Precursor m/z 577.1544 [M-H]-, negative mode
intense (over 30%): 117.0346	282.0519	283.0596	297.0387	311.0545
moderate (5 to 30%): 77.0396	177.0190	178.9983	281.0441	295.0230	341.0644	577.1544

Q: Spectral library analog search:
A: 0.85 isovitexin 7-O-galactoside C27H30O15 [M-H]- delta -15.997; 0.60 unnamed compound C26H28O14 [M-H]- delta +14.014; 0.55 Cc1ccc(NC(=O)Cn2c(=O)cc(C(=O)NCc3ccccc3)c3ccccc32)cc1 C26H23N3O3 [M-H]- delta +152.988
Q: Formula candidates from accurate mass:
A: C16H32ClN8O11P (0.0 ppm), C24H33ClF6N2OS2 (-1.8 ppm), C27H30O14 (-3.3 ppm), C20H32F2N2O13S (+4.1 ppm), C20H35ClF3N6O2PS2 (-4.2 ppm); 401 CHNOPSFCl formulas within 5 ppm
Q: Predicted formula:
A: C27H30O14
Q: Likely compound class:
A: Flavonoids / Flavonoid glycosides
Q: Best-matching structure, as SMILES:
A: CC1OC(Oc2cc(O)c3c(=O)cc(-c4ccc(O)cc4)oc3c2C2OC(CO)C(O)C(O)C2O)C(O)C(O)C1O
Q: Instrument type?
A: Orbitrap ID-X, MSn scans merged into one pseudo-MS2
Q: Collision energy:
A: stepped or merged NCE 20/40/45/60
